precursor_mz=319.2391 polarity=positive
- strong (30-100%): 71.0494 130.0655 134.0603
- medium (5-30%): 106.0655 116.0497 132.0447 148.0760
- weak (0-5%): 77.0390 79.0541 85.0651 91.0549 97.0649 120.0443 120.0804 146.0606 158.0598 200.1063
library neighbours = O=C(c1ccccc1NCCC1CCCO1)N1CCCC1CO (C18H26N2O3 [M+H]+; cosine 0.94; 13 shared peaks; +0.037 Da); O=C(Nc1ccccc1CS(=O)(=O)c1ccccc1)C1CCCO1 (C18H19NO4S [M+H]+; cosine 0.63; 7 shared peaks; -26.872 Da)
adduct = [M+H]+
neutral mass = 318.2307
formula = C19H30N2O2
smiles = CCCN(C(=O)c1ccccc1NCCC1CCCO1)C(C)C
name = 2-{[2-(oxolan-2-yl)ethyl]amino}-N-(propan-2-yl)-N-propylbenzamide
instrument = Bruker timsTOF Pro 2
collision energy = 40 eV
ccs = 181.9
